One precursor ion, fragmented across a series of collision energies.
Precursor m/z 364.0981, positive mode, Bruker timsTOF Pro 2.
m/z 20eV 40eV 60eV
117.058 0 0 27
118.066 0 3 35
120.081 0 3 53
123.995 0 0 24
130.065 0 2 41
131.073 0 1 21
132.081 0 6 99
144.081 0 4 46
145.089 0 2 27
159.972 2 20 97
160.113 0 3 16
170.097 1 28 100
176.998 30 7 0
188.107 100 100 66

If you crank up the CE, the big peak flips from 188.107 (C12H14NO+) to 170.097 (C12H12N+).
Selected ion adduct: [M+H]+
What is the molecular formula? C18H19Cl2N3O
Structure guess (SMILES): CC(NCc1ncc(Cl)cc1Cl)c1cccc(N2CCCC2=O)c1
